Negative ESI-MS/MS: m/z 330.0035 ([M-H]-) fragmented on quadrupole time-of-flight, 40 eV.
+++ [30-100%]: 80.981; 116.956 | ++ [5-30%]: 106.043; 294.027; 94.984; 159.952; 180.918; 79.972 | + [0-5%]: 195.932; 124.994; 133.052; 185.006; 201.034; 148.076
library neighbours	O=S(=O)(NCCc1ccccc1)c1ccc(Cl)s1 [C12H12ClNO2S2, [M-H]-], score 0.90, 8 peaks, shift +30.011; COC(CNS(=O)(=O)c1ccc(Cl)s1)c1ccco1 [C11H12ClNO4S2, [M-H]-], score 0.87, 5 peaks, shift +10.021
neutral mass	331.0104
candidate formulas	C13H14ClNO3S2 (+1.2 ppm), C10H15ClFNO4S2 (-2.2 ppm), C11H10NO9P (+4.4 ppm); 94 CHNOPSFCl formulas within 10 ppm
formula	C13H14ClNO3S2
fragments	294.027 C13H12NO3S2-, 180.918 C4H2ClO2S2-, 159.952 C4H2NO2S2-, 116.956 C4H2ClS-, 80.981 C4HS-, 79.972 C4S-
neutral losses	ClH (hydrogen chloride) to 294.027
smiles	COc1ccccc1CCNS(=O)(=O)c1ccc(Cl)s1
